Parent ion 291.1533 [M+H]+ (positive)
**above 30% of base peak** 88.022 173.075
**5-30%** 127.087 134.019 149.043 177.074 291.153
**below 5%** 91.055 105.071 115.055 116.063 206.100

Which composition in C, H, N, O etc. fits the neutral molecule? C16H22N2OS. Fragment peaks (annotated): 177.074 C11H13S+; 173.075 C7H13N2OS+; 149.043 C9H9S+; 134.019 C8H6S+; 88.022 C3H6NS+. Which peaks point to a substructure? 91.055 = benzyl/tropylium. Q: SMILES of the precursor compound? CC1SCCN(CC(=O)NC2CC2)C1c1ccccc1. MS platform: Bruker timsTOF Pro 2. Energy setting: 20/40/60 eV combined. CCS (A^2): 166.6.
